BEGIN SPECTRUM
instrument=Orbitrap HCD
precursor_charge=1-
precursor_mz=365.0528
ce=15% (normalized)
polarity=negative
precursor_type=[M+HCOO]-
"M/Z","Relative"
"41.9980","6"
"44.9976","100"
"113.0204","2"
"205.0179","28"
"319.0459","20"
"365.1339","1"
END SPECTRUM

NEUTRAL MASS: 320.0543
FORMULA: C14H10F2N4OS
FRAGMENTS: 319.0459 C14H9F2N4OS-; 41.9980 CNO-
